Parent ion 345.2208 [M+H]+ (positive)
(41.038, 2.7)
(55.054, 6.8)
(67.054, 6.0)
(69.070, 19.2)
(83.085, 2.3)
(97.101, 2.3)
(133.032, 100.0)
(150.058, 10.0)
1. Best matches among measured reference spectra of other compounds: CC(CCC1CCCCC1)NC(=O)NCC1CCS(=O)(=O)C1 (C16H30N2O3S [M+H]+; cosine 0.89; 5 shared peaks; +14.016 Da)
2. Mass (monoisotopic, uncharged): 344.2134
3. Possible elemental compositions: C17H32N2O3S (+0.5 ppm), C25H28O (-1.4 ppm), C20H28F4 (+2.4 ppm), C18H25FN6 (+3.1 ppm), C12H27F3N6O2 (-3.6 ppm); 12 CHNOPSFCl formulas within 5 ppm
4. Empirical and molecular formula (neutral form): C17H32N2O3S
5. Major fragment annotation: 150.058 C5H12NO2S+; 133.032 C5H9O2S+; 69.070 C5H9+
6. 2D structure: CCCCC1CCC(CNC(=O)NCC2CCS(=O)(=O)C2)CC1
7. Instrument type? Orbitrap ID-X
8. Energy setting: NCE 60
